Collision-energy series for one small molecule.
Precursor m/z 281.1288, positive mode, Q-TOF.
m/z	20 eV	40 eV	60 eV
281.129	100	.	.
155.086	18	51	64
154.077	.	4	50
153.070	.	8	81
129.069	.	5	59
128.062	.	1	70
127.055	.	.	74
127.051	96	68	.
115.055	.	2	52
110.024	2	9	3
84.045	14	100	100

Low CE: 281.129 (C17H17N2O2+) most intense. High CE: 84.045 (C4H6NO+) most intense.
- Note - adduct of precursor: [M+H]+
- Base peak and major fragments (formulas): 155.086 C12H11+; 154.077 C12H10+; 153.070 C12H9+; 129.069 C10H9+; 128.062 C10H8+; 127.055 C10H7+; 127.051 C5H7N2O2+; 84.045 C4H6NO+
- Top-ranked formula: C17H16N2O2
- SMILES: C(=O)(NC(C)c1ccc2ccccc2c1)c1ocnc1C
